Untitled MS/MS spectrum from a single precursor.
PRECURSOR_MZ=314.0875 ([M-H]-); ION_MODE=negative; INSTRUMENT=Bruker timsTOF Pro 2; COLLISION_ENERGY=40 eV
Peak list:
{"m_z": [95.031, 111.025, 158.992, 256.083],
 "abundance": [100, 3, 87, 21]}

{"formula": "C14H18FNO4S", "smiles": "O=C(O)CN(C1CCCCC1)S(=O)(=O)c1ccc(F)cc1"}
